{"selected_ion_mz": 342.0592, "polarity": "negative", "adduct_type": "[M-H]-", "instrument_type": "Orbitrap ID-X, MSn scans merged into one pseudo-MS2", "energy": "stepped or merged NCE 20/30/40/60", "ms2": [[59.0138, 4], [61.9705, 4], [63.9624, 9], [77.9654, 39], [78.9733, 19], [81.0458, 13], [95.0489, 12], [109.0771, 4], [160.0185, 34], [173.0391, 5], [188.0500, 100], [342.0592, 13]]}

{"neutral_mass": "343.0660", "candidate_formulas": "C11H17ClF2N3O3P (+0.2 ppm), C13H17N3O4S2 (+1.2 ppm), C16H13F4NOS (+3.1 ppm); 46 CHNOPSFCl formulas within 5 ppm", "formula": "C13H17N3O4S2", "fragments": "188.0500 C6H10N3O2S-; 160.0185 C4H6N3O2S-; 77.9654 NO2S-", "smiles": "CCn1cc(S(=O)(=O)NC(CC(=O)O)c2ccsc2)nc1C"}
